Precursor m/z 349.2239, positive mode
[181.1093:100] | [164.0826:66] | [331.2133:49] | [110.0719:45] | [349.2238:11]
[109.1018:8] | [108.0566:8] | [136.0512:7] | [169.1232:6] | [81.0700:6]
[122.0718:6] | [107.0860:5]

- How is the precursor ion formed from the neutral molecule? [M+H]+
- Formulas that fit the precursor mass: C18H28N4O3 (+1.4 ppm), C16H33N2O4P (-3.4 ppm), C12H29N8O2P (+4.3 ppm); 21 CHNOPSFCl formulas within 10 ppm
- Formula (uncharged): C18H28N4O3
- Which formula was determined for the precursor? C18H29N4O3+
- Fragment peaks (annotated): 331.2133 C18H27N4O2+, 181.1093 C8H13N4O+, 169.1232 C10H17O2+, 164.0826 C8H10N3O+, 136.0512 C6H6N3O+, 110.0719 C5H8N3+, 109.1018 C8H13+, 108.0566 C5H6N3+
- Present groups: amide, lactam, pyrazole
- Write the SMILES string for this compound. CC(C)C1CC(CC(=O)NC2CCN(c3cnn(C)c3)C2=O)CCO1
- Which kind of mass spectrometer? Bruker timsTOF Pro 2
- Energy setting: 20/40/60 eV combined
- CCS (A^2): 193.0
